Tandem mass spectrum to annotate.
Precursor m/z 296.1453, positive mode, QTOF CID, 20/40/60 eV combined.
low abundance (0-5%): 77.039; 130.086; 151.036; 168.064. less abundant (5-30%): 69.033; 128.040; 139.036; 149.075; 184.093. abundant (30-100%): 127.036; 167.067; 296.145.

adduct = [M+H]+
precursor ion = C16H20F2NO2+
formula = C16H19F2NO2
rdbe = 7
smiles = O=C(CC1CCOC1)NC(c1cc(F)ccc1F)C1CC1
name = N-[cyclopropyl(2,5-difluorophenyl)methyl]-2-(oxolan-3-yl)acetamide
